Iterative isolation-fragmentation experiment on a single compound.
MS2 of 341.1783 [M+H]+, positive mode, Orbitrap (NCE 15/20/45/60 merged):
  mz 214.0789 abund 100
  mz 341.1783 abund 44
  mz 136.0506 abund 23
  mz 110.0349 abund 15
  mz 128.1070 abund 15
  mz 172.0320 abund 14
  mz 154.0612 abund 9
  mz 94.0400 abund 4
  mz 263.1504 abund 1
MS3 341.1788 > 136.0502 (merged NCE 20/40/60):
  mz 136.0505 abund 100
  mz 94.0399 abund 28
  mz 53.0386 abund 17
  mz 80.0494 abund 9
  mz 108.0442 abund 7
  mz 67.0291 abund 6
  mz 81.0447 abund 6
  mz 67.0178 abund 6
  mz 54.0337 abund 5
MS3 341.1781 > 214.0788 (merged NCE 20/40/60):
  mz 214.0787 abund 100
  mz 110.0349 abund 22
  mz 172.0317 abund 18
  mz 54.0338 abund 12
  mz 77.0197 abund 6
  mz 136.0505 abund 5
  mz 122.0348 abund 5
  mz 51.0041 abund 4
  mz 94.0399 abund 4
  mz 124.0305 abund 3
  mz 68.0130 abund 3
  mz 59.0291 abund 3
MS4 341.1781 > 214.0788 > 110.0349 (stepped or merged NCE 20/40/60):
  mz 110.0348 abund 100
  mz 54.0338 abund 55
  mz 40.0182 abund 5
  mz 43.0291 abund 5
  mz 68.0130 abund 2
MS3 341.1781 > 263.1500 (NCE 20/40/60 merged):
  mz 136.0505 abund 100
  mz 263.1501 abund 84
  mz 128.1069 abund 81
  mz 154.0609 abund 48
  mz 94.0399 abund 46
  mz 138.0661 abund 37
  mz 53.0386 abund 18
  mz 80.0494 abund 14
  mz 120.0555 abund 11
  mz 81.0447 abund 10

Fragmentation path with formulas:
C16H23F2N4O2+ -(C10H17F2NO)-> C6H6N3O+
C16H23F2N4O2+ -(C7H13NO)-> C9H10F2N3O+ -(C5H6F2)-> C4H4N3O+
C16H23F2N4O2+ -(C3H4F2)-> C13H19N4O2+
FORMULA	C16H22F2N4O2
SMILES	CC1CC(C(F)F)n2ncc(C(=O)N3CCOC4CCCC43)c2N1
